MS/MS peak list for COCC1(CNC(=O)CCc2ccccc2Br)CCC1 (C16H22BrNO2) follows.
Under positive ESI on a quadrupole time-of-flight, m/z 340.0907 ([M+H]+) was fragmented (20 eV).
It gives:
#mz, RA
79.055, 2
81.071, 9
98.097, 100
130.123, 11
182.981, 23
210.976, 15
228.002, 7
308.065, 42
340.091, 24
Collision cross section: 166.2
